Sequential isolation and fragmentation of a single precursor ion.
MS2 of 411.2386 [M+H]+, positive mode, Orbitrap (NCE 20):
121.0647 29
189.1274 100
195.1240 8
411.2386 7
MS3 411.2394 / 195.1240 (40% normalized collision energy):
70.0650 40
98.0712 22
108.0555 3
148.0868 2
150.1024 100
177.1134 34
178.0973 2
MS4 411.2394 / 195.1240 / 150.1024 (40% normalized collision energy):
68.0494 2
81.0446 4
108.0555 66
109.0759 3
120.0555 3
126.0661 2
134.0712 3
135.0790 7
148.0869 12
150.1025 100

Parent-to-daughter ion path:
C23H31N4O3+, minus C14H16O2 gives C9H15N4O+, minus CH3NO gives C8H12N3+
FORMULA: C23H30N4O3
SMILES: COc1ccccc1C1(C(=O)NC2CCCN(c3ccn(C)n3)C2=O)CCCCC1
